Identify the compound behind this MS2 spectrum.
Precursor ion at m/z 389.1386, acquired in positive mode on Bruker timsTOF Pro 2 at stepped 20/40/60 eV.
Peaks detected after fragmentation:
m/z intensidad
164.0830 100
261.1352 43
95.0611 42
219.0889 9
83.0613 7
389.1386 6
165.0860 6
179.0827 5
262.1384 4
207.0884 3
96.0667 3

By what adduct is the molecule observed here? [M+H]+
Calc. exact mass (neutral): 388.1302
What's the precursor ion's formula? C19H22ClN4O3+
Major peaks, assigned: 261.1352 C13H17N4O2+, 207.0884 C9H11N4O2+, 95.0611 C5H7N2+, 83.0613 C4H7N2+
The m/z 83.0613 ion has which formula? C4H7N2+
Fragment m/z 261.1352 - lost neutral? C6H5ClO
Q: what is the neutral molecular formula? C19H21ClN4O3
Note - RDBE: 11
List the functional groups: amide, benzene ring, pyrazole, aryl chloride
2D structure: CCC(CNC(=O)c1cc(Cn2cc(C)cn2)on1)Oc1ccccc1Cl
